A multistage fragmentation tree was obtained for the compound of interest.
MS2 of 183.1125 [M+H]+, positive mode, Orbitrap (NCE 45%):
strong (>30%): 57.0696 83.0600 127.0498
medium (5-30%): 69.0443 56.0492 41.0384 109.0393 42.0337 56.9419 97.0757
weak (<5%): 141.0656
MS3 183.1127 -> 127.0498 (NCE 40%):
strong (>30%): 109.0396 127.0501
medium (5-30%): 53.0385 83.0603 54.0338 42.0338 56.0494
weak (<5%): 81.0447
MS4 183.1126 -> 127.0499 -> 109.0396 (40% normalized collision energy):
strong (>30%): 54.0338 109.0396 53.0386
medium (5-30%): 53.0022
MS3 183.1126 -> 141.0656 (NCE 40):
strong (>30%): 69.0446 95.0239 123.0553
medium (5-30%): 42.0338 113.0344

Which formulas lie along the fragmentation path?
C9H15N2O2+ -(C4H8)-> C5H7N2O2+ -(H2O)-> C5H5N2O+
C9H15N2O2+ -(C3H6)-> C6H9N2O2+
What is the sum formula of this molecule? C9H14N2O2. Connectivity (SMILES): CCC(C)n1nc(C(=O)O)cc1C.
